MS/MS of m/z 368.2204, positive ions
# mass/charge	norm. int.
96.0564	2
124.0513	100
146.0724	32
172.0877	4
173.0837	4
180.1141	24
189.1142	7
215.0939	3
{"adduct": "[M+H]+", "candidate_formulas": "C19H25N7O (+2.9 ppm), C14H31FN5O3P (-4.7 ppm), C17H35Cl2N3O (-7.1 ppm), C12H30N7O4P (+9.4 ppm), C13H30FN7O2S (-9.4 ppm); 35 CHNOPSFCl formulas within 10 ppm", "formula": "C19H25N7O", "fragments": "215.0939 C11H11N4O+; 189.1142 C10H13N4+; 180.1141 C9H14N3O+; 173.0837 C9H9N4+; 172.0877 C10H10N3+; 146.0724 C8H8N3+; 124.0513 C5H6N3O+", "smiles": "O=C(Nc1cc(C)n(C(C)CC)n1)N1CCN(c2ncccc2C#N)CC1", "name": "N-[1-(butan-2-yl)-5-methyl-1H-pyrazol-3-yl]-4-(3-cyanopyridin-2-yl)piperazine-1-carboxamide", "instrument": "Bruker timsTOF Pro 2", "collision_energy": "40 eV", "ccs": "194.7"}
